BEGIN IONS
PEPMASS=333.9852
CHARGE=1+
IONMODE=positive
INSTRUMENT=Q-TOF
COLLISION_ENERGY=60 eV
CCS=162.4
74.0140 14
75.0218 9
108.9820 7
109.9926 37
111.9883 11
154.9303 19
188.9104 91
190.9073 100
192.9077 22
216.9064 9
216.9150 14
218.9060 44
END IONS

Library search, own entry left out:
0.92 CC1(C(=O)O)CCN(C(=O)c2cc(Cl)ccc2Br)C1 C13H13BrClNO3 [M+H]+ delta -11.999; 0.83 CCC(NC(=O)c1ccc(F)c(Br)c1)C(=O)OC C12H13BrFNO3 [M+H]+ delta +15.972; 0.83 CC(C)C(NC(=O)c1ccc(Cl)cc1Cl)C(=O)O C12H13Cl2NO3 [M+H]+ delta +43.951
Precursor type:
[M+H]+
What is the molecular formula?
C12H13BrClNO3
Deduced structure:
c1cc(Br)c(C(=O)NC(CCC)C(=O)O)cc1Cl
